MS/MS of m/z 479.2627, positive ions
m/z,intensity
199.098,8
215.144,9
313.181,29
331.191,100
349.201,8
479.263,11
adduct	[M+H]+
formula	C26H38O8
rdbe	8
class	Organoheterocyclic compounds > Naphthopyrans
smiles	CC12C(OC(C)=O)C(OC(=O)C(C)C)C3(C)OC4(CCC3(C)C1CCCC21CO1)COC(=O)C4
instrument	Orbitrap ID-X
collision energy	NCE 20%
